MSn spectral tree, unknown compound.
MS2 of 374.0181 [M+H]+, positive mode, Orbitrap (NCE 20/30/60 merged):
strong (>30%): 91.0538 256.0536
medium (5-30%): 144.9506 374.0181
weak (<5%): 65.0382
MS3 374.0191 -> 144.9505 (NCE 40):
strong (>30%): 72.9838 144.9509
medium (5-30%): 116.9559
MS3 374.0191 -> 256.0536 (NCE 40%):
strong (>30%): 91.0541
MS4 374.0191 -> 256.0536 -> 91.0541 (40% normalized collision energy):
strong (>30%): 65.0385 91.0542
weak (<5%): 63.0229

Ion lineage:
C17H13ClN3OS2+ -(C12H11N3S)-> C5H2ClOS+
C17H13ClN3OS2+ -(C4H3ClS)-> C13H10N3OS+ -(C6H3N3OS)-> C7H7+
State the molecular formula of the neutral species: C17H12ClN3OS2
Annotation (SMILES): N#Cc1c(NCc2ccccc2)sc(C(=O)c2ccc(Cl)s2)c1N
